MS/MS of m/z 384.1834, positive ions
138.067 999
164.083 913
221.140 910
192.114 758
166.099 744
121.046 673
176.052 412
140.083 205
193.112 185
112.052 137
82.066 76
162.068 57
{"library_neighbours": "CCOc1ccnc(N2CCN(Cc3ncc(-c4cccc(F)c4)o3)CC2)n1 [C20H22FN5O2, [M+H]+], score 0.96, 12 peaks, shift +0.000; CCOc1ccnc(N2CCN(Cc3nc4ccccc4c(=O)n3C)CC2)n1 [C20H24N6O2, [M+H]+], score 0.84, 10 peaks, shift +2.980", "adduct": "[M+H]+", "candidate_formulas": "C17H31F2NO2S2 (-0.8 ppm), C20H22FN5O2 (+1.0 ppm), C18H27FN3O3P (-3.3 ppm), C19H27ClFN3O2 (-3.8 ppm), C14H26F5NO5 (+7.9 ppm); 64 CHNOPSFCl formulas within 10 ppm", "formula": "C20H22FN5O2", "fragments": "221.140 C11H17N4O+, 193.112 C11H14FN2+, 176.052 C10H7FNO+, 82.066 C5H8N+", "name": "4-ethoxy-2-(4-{[5-(2-fluorophenyl)-1,3-oxazol-2-yl]methyl}piperazin-1-yl)pyrimidine", "smiles": "CCOc1ccnc(N2CCN(Cc3ncc(-c4ccccc4F)o3)CC2)n1", "instrument": "Bruker timsTOF Pro 2", "collision_energy": "40 eV", "ccs": "196.0"}
